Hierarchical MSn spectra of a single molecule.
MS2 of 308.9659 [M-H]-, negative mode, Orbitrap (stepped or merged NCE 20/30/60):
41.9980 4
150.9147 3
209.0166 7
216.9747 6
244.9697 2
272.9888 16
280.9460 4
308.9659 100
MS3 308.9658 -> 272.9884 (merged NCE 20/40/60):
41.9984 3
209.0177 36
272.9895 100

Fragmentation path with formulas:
C13H7Cl2N2OS- -(ClH)-> C13H6ClN2OS-
{"formula": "C13H8Cl2N2OS", "smiles": "O=C1CN=C(c2ccccc2Cl)c2cc(Cl)sc2N1"}
